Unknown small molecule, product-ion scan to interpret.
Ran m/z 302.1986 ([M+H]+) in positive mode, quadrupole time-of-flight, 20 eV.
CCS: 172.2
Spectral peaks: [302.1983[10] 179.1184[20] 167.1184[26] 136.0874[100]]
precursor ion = C16H24N5O+
formula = C16H23N5O
groups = pyrazole, pyrimidine
smiles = CCn1cc(C2OCCC2CNc2ncc(C)c(C)n2)cn1
